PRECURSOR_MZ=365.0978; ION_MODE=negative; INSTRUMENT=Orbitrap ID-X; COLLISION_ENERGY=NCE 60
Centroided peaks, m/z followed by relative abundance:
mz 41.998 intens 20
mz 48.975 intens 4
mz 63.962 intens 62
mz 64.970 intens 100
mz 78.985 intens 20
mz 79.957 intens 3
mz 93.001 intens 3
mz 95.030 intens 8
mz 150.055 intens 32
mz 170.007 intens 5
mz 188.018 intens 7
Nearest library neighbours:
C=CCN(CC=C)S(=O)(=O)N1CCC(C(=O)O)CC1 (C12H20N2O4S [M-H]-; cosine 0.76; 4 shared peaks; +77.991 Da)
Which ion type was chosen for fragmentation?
[M-H]-
Deduce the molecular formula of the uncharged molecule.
C17H19FN2O4S
Can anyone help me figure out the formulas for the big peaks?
95.030 C6H4F-, 78.985 CH3O2S-, 64.970 HO2S-, 63.962 O2S-, 41.998 CNO-
Any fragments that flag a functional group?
41.998 = cyanate
Structural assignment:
COc1cccc(C(=O)NCCS(=O)(=O)NCc2ccc(F)cc2)c1
